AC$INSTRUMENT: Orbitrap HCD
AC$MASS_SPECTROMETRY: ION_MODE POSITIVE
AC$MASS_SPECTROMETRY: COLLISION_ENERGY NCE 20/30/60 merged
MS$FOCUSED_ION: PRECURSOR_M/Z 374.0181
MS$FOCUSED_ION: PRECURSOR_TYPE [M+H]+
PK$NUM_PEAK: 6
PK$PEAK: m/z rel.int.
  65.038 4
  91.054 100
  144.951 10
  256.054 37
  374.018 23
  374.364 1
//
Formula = C17H12ClN3OS2
Smiles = c1(C(=O)c2ccc(Cl)s2)sc(NCc2ccccc2)c(C#N)c1N
